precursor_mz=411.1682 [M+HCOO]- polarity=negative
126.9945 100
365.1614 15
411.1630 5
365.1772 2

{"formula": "C19H27ClN2O3", "fragments": "365.1614 C19H26ClN2O3-, 126.9945 C6H4ClO-", "neutral_losses": "CH2O2 (formic acid from the adduct) to 365.1614", "smiles": "CC(CNC(=O)N1CCC2(O)CCCCC2C1)Oc1ccc(Cl)cc1", "instrument": "Bruker timsTOF Pro 2", "collision_energy": "stepped 20/40/60 eV", "ccs": "200.9"}
